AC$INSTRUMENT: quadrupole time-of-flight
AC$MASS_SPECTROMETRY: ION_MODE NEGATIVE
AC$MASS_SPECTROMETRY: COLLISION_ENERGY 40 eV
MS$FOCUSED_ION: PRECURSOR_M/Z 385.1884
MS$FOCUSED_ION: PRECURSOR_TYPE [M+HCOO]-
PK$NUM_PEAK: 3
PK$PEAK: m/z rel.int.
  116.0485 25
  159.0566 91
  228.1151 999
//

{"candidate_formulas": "C10H26FN8O2P (+0.5 ppm), C19H24N4O2 (+0.8 ppm), C19H32OS2 (+2.2 ppm), C15H30ClFN2O3 (-7.9 ppm), C17H34Cl2O2 (-10.0 ppm); 38 CHNOPSFCl formulas within 10 ppm", "formula": "C19H24N4O2", "fragments": "228.1151 C13H14N3O-; 159.0566 C9H7N2O-", "smiles": "O=C(CCN1CCN(C(=O)c2cccc3cc[nH]c23)CC1)NC1CC1"}
